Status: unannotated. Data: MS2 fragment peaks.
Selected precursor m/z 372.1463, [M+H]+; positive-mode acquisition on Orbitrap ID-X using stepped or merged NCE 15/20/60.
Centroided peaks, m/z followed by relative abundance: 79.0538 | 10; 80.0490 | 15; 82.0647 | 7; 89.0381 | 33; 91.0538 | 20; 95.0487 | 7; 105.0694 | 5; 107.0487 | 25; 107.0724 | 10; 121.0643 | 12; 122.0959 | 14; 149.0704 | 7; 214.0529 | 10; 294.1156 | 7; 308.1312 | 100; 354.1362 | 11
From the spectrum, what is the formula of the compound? C17H25NO6S
Structural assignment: COCc1cccc(S(=O)(=O)N2CCC(O)(C(C)(C)C(=O)O)CC2)c1
Name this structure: 2-{4-hydroxy-1-[3-(methoxymethyl)benzenesulfonyl]piperidin-4-yl}-2-methylpropanoic acid
